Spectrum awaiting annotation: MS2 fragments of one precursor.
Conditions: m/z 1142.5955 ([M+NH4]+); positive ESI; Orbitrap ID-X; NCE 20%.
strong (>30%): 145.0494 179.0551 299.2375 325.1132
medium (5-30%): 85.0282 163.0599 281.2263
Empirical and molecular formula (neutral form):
C53H88O25
Structure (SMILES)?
COC1CC(OC2CCC3(C)C(=CCC4C3CCC3(C)C(C(C)O)CCC43O)C2)OC(C)C1OC1OC(C)C(OC2OC(COC3OC(COC4OC(CO)C(O)C(O)C4O)C(O)C(O)C3O)C(O)C(O)C2O)C(OC)C1O
